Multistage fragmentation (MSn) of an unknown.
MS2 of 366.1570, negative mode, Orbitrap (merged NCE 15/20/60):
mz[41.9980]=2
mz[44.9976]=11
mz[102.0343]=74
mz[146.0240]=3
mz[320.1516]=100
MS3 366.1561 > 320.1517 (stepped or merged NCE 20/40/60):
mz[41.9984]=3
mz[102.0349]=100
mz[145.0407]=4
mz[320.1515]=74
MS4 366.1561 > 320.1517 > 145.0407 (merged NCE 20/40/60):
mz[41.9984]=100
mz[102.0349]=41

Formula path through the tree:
C19H20N5O3- -(CH2O2)-> C18H18N5O- -(C10H13N3)-> C8H5N2O-
ADDUCT: [M+HCOO]-
FORMULA: C18H19N5O
SMILES: N#Cc1ccc(C(=O)NCC2CCN(c3ncccn3)CC2)cc1
